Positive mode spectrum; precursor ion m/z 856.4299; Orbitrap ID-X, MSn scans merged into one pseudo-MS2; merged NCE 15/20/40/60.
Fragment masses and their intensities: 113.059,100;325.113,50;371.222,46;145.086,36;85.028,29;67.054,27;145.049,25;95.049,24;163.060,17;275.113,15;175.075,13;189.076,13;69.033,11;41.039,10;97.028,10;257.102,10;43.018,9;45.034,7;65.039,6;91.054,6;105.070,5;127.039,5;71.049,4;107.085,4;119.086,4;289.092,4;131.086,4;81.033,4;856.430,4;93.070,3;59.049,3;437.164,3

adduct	[M+NH4]+
formula	C42H62O17
fragments	371.222 C23H31O4+; 325.113 C12H21O10+; 145.086 C7H13O3+; 145.049 C6H9O4+; 113.059 C6H9O2+; 95.049 C6H7O+; 85.028 C4H5O2+; 67.054 C5H7+
rdbe	12
class	Organooxygen compounds / Carbohydrates and carbohydrate conjugates
smiles	C1CC2CC(OC3CC(OC)C(OC4OC(COC5OC(CO)C(O)C(O)C5O)C(O)C(O)C4O)C(C)O3)CCC2(C)C2CCC3(C)C(C4=CC(=O)OC4)=CCC34OC124
name	Dehydroadynerigenin beta-neritrioside
reported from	Nerium oleander
